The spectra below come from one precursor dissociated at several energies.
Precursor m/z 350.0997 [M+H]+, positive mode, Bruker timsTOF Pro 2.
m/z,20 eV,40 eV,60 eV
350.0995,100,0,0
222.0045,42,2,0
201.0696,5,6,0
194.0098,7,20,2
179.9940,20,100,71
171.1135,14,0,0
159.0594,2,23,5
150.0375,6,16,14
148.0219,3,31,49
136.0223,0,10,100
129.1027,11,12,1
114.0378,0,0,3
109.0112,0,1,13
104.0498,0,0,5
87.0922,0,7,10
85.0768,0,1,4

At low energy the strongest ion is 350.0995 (C16H20N3O2S2+), but at high energy 136.0223 (C7H6NS+) outgrows it.
FRAGMENTS: 222.0045 C10H8NOS2+, 194.0098 C9H8NS2+, 179.9940 C8H6NS2+, 171.1135 C8H15N2O2+, 159.0594 C6H11N2OS+, 150.0375 C8H8NS+, 148.0219 C8H6NS+, 136.0223 C7H6NS+
FORMULA: C16H19N3O2S2
SMILES: CC(=O)N1CCN(C(=O)CSCc2nc3ccccc3s2)CC1
